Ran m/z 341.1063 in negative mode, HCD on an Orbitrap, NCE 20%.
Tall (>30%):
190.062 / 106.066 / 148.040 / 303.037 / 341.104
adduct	[M-H]-
formula	C19H19ClN2O2
fragments	148.040 C8H6NO2-; 106.066 C7H8N-
smiles	Cc1ccc(N2C(=O)CC(NCCc3ccc(Cl)cc3)C2=O)cc1
